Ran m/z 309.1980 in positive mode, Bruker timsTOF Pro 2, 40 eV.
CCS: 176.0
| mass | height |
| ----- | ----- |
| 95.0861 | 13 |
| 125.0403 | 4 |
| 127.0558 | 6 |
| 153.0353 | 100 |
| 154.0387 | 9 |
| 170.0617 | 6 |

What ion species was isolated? [M+H]+
Best-fit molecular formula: C17H25FN2O2
Substructures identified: amide; methoxy; tertiary amine; benzene ring; aryl fluoride
SMILES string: COc1ccc(C(=O)NCC2(N(C)C)CCCCC2)cc1F
